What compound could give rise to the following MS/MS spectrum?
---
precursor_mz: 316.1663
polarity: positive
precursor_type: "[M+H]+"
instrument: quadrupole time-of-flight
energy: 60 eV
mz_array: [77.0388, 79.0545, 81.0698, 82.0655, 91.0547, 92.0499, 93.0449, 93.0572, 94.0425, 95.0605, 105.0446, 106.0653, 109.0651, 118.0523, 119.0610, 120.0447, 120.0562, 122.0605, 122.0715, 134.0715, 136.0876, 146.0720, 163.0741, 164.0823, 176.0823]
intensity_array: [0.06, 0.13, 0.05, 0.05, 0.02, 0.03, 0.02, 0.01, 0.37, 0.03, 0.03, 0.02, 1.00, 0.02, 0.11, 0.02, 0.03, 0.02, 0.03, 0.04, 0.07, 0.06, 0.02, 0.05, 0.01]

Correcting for [M+H]+, the parent compound comes out at 316.1663 - 1.0073 = 315.1590 Da.
Only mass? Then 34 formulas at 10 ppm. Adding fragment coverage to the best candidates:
C10H21N9OS +0.1 ppm, 100%
C17H21N3O3 +2.3 ppm, 100%
C15H26NO4P -2.9 ppm, 100%
C11H22N7O2P +5.6 ppm, 100%
C10H18FN9O2 +7.2 ppm, 100%
Tie-break: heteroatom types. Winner C17H21N3O3 (+2.3 ppm, RDBE 9); runner-up C10H21N9OS needs more element kinds.
Assigned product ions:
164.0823 C8H10N3O+, loss of C9H12O2
146.0720 C8H8N3+, loss of C9H14O3
136.0876 C7H10N3+, loss of C10H12O3
119.0610 C7H7N2+, loss of C10H15NO3
109.0651 C7H9O+, loss of C10H13N3O2
82.0655 C5H8N+, loss of C12H14N2O3
81.0698 C6H9+, loss of C11H13N3O3
79.0545 C6H7+, loss of C11H15N3O3
77.0388 C6H5+, loss of C11H17N3O3
Bond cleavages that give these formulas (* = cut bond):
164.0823 *Nc1cc(-c2ccoc2C)nn1*
109.0651 *Cc1ccc(CC)o1
Output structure CCc1ccc(CNc2cc(-c3ccoc3C)nn2CCO)o1, formula C17H21N3O3.
